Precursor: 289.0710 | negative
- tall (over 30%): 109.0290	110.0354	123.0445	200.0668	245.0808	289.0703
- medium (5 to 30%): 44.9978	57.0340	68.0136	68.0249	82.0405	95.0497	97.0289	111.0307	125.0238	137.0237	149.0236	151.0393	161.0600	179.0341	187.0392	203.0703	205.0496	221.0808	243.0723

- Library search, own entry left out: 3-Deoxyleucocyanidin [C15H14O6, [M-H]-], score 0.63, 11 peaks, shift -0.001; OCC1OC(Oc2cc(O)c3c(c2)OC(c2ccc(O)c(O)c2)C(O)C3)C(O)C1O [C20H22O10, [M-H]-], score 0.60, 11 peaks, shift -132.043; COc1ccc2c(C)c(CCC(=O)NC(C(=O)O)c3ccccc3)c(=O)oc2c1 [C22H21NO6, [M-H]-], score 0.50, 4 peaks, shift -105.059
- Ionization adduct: [M-H]-
- Chemical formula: C15H14O6
- Chemical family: Flavonoids / Flavans
- Biosynthetic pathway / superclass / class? Shikimates and Phenylpropanoids > Flavonoids > Flavan-3-ols
- Proposed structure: Oc1cc(O)c2c(c1)OC(c1ccc(O)c(O)c1)C(O)C2
- Structure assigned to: (+)-catechin
- What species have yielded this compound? Camellia sinensis, Vitis vinifera, Malus pumila, Malus domestica, among others
- Which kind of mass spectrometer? Orbitrap ID-X
- Collision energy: merged NCE 20/30/60
